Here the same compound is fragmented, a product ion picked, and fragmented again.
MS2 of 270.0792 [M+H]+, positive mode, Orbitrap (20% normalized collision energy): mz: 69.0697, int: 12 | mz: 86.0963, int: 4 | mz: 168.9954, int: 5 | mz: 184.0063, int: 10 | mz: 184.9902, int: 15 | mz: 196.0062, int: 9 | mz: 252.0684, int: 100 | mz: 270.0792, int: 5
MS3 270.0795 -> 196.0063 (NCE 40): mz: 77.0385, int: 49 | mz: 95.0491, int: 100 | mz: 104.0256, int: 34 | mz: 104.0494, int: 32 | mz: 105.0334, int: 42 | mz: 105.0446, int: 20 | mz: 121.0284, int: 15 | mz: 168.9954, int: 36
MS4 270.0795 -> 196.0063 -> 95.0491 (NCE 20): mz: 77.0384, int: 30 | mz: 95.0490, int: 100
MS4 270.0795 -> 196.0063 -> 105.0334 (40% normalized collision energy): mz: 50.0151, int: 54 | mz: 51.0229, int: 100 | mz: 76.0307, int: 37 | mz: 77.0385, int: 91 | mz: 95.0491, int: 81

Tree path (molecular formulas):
C12H16NO4S+ -(C4H10O)-> C8H6NO3S+ -(CHNO2S)-> C7H5O+
1. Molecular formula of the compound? C12H15NO4S
2. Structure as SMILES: O=C(O)c1ccccc1S(=O)(=O)N1CCCCC1
